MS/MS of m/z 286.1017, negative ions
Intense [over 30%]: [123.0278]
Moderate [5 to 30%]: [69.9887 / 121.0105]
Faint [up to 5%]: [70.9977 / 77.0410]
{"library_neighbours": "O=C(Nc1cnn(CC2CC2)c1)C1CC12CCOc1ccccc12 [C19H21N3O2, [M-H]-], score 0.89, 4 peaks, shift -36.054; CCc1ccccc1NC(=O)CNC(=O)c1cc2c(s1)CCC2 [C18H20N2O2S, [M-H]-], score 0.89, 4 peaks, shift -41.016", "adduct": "[M-H]-", "formula": "C15H17N3OS", "groups": "amide, thiophene, imidazole", "smiles": "O=C(NC1CCc2nccn2C1)c1cc2c(s1)CCC2", "name": "N-{5H,6H,7H,8H-imidazo[1,2-a]pyridin-6-yl}-4H,5H,6H-cyclopenta[b]thiophene-2-carboxamide", "instrument": "Bruker timsTOF Pro 2", "collision_energy": "60 eV", "ccs": "175.3"}
